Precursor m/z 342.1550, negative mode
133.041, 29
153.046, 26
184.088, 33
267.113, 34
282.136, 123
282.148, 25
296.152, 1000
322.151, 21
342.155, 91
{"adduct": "[M-H]-", "candidate_formulas": "C15H20F3N5O (+0.8 ppm), C12H22ClN9O (-3.8 ppm), C13H26FNO8 (-5.7 ppm), C17H23F2NO4 (+8.0 ppm), C14H28Cl2FN3O (+8.5 ppm); 43 CHNOPSFCl formulas within 10 ppm", "formula": "C15H20F3N5O", "precursor_ion": "C15H19F3N5O-", "rdbe": "7", "groups": "amide, tertiary amine, pyrrolidine, pyrimidine, trifluoromethyl", "smiles": "CN1CC(C(=O)Nc2cncnc2N2CCCC2)C(C(F)(F)F)C1", "instrument": "Bruker timsTOF Pro 2", "collision_energy": "20 eV", "ccs": "185.4"}
